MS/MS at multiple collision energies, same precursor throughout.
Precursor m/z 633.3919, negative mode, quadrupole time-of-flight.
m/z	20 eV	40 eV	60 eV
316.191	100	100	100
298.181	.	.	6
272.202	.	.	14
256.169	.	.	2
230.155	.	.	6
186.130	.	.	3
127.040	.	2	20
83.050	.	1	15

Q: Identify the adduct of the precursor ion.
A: [2M-H]-
Q: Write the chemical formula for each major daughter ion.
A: 316.191 C19H26NO3-, 272.202 C18H26NO-, 127.040 C6H7O3-, 83.050 C5H7O-
Q: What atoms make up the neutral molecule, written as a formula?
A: C19H27NO3
Q: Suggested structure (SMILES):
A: CC(CC(=O)O)CC(=O)N1CCc2ccc(C(C)(C)C)cc2C1
